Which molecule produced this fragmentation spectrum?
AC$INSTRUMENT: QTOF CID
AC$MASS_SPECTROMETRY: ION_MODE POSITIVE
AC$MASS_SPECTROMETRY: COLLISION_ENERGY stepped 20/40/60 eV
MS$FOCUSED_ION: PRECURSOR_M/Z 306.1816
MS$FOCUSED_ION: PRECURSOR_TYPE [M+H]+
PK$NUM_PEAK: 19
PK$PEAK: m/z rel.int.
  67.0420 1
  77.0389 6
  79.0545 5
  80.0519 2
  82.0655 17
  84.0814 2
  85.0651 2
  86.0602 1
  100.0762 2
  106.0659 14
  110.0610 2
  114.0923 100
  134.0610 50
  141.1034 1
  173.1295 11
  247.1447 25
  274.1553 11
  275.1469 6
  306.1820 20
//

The [M+H]+ assignment implies a neutral mass of 306.1816 - 1.0073 = 305.1743 Da.
Filtering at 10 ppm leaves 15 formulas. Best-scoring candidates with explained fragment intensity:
C9H23N9OS -1.0 ppm, 79%
C16H23N3O3 +1.3 ppm, 97%
C13H24FN3O4 -2.5 ppm, 90%
C9H20FN9O2 +6.3 ppm, 98%
Tied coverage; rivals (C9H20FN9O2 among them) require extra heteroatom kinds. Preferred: C16H23N3O3, +1.3 ppm, RDBE 7.
Can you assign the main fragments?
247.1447 C14H19N2O2+, loss of C2H5NO
134.0610 C8H8NO+, loss of C8H16N2O2
114.0923 C6H12NO+, loss of C10H12N2O2
106.0659 C7H8N+, loss of C9H16N2O3
82.0655 C5H8N+, loss of C11H16N2O3
Which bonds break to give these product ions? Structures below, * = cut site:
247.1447 *C1(COC)CCCN1C(=O)Cc1ccc(C)nc1
134.0610 *C(=O)Cc1ccc(C)nc1
114.0923 *N1CCCC1(*)COC
106.0659 *Cc1ccc(C)nc1
Identity: 2-(methoxymethyl)-N-methyl-1-[2-(6-methylpyridin-3-yl)acetyl]pyrrolidine-2-carboxamide, C16H23N3O3, structure CNC(=O)C1(COC)CCCN1C(=O)Cc1ccc(C)nc1.
